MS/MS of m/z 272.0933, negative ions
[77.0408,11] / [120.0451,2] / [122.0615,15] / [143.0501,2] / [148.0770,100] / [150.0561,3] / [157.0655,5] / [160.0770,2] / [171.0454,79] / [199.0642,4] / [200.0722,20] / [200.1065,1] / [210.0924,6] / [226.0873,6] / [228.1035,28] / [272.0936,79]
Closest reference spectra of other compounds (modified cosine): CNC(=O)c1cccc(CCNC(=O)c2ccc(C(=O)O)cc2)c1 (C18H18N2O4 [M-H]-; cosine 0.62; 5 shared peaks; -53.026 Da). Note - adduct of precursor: [M-H]-. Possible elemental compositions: C7H17ClFN5O3 (+0.7 ppm), C8H21ClN3O3P (-1.2 ppm), C15H15NO4 (+1.7 ppm), C16H16FNS (+6.7 ppm), C7H20ClN5O2S (-7.5 ppm); 25 CHNOPSFCl formulas within 10 ppm. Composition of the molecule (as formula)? C15H15NO4. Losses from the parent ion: CO2 (carbon dioxide) to 228.1035. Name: 3-{ethyl[(furan-3-yl)methyl]carbamoyl}benzoic acid. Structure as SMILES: CCN(Cc1ccoc1)C(=O)c1cccc(C(=O)O)c1. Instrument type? Bruker timsTOF Pro 2. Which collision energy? 20 eV. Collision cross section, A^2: 166.7.
